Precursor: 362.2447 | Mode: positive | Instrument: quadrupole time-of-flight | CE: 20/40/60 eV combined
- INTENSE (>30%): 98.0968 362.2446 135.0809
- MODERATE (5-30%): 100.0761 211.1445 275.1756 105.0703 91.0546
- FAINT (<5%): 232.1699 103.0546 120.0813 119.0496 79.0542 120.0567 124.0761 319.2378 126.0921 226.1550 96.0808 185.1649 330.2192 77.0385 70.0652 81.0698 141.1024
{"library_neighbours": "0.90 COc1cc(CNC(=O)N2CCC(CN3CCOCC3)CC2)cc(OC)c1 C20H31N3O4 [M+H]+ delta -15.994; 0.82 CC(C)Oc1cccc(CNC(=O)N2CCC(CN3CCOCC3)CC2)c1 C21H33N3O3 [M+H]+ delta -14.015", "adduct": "[M+H]+", "formula": "C20H31N3O3", "neutral_losses": "C4H9NO (morpholine) to 275.1756", "rdbe": "7", "smiles": "COCc1ccc(CNC(=O)N2CCC(CN3CCOCC3)CC2)cc1", "name": "N-{[4-(methoxymethyl)phenyl]methyl}-4-[(morpholin-4-yl)methyl]piperidine-1-carboxamide"}
